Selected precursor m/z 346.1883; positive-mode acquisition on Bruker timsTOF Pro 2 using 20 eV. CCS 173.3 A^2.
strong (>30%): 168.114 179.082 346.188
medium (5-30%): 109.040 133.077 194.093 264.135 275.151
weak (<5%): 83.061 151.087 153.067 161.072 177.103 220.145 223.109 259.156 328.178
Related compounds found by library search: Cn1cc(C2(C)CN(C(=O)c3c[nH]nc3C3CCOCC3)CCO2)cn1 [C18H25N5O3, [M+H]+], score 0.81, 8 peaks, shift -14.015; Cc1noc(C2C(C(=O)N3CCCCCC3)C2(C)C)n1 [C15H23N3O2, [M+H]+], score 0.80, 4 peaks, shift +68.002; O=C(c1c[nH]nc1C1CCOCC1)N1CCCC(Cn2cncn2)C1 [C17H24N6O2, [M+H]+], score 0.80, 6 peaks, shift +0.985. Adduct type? [M+H]+. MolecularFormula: C17H23N5O3. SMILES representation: Cn1cc(C2CN(C(=O)c3c[nH]nc3C3CCOCC3)CCO2)cn1.
